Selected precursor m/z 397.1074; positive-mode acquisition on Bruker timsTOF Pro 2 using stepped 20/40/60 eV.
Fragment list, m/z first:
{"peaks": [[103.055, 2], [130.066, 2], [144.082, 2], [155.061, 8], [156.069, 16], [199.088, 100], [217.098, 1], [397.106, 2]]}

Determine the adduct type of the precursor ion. [M+H]+
Monoisotopic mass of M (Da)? 396.0989
Fragment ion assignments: 156.069 C10H8N2+, 155.061 C10H7N2+
What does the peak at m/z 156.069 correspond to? C10H8N2+
Give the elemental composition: C20H17ClN4O3
How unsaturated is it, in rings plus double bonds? 14
Structure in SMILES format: Cc1ccc(-n2nc(C(=O)Nc3cc4c(cc3Cl)NC(=O)CO4)cc2C)cc1
What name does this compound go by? N-(6-chloro-3-oxo-3,4-dihydro-2H-1,4-benzoxazin-7-yl)-5-methyl-1-(4-methylphenyl)-1H-pyrazole-3-carboxamide
